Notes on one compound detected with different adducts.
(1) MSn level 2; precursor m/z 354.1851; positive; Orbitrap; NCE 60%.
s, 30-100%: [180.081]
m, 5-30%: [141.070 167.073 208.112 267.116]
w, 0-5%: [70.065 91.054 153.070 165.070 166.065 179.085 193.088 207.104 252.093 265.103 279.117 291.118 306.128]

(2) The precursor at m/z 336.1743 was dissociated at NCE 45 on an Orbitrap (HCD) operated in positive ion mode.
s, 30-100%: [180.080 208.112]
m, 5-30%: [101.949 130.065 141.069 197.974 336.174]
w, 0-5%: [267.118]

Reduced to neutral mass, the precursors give 353.1778 from 354.1851 as [M+H]+; 353.1776 from 336.1743 as [M+H-H2O]+.
1. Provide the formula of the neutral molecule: C25H23NO
2. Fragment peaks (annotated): from the [M+H]+ precursor, 267.116 C21H15+, 208.112 C15H14N+, 180.081 C13H10N+, 167.073 C12H9N+, 141.070 C11H9+
3. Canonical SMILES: OC(c1ccc2ccccc2c1)(c1ccc2ccccc2c1)C1CCCN1
4. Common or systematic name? (R)-DI-2-NAPHTHYLPROLINOL
